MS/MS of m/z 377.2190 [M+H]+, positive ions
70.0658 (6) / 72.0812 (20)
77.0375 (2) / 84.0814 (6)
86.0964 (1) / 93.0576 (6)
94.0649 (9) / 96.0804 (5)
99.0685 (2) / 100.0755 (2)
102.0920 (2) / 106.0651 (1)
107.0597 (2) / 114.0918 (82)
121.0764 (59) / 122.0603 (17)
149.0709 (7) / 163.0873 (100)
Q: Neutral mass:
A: 376.2111
Q: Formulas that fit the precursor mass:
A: C12H28N10O2S (0.0 ppm), C19H28N4O4 (+1.8 ppm), C20H24N8 (-1.8 ppm), C13H30F2N4O6 (-4.3 ppm), C18H32O8 (+5.3 ppm); 44 CHNOPSFCl formulas within 10 ppm
Q: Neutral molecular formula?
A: C19H28N4O4
Q: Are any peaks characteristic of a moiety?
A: 100.0755 = methylene-morpholinium
Q: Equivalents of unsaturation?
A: 8
Q: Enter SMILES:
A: c1cc(NC(C)=O)ccc1NC(=O)CN(CC)CC(=O)N1CCOC(C)C1
Q: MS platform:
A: Bruker timsTOF Pro 2
Q: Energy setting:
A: 60 eV
Q: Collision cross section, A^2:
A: 200.6
